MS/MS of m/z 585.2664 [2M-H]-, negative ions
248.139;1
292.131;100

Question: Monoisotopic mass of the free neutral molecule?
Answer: 293.1376
Question: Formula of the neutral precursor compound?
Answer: C14H19N3O4
Question: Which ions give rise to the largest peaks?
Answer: 292.131 C14H18N3O4-
Question: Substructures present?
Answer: carboxylic acid, amide, morpholine, pyrazole
Question: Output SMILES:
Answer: C1COC(C(=O)O)CN1C(=O)c1ccn(C2CCCC2)n1
Question: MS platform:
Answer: Bruker timsTOF Pro 2
Question: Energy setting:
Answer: 20/40/60 eV combined
Question: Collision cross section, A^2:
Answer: 231.8
